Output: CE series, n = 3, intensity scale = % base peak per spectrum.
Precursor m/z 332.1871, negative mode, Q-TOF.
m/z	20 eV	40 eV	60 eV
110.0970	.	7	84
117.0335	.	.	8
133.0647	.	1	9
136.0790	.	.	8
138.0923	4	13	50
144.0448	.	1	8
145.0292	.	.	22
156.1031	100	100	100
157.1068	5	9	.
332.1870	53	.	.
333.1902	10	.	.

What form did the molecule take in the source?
[M-H]-
Assigned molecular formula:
C19H27NO4
Which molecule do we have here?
3-{1-[3-(2-methoxyphenyl)butanoyl]piperidin-2-yl}propanoic acid
Annotated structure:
COc1ccccc1C(C)CC(=O)N1CCCCC1CCC(=O)O
